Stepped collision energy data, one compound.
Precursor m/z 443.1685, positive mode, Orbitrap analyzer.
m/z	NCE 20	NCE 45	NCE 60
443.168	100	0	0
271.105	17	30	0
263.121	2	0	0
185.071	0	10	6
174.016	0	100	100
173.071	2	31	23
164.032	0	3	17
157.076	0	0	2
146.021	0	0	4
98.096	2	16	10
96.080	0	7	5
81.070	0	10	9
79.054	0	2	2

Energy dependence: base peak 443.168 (C23H22F3N4O2+) at low CE -> 174.016 (C7H3F3NO+) at high CE.
1. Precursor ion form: [M+H]+
2. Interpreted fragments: 271.105 C13H14F3N2O+; 174.016 C7H3F3NO+; 173.071 C10H9N2O+; 98.096 C6H12N+; 81.070 C6H9+
3. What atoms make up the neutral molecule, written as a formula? C23H21F3N4O2
4. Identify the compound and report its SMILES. O=C(c1ccc(C(F)(F)F)nc1)N1CCC(Cn2nc(-c3ccccc3)ccc2=O)CC1
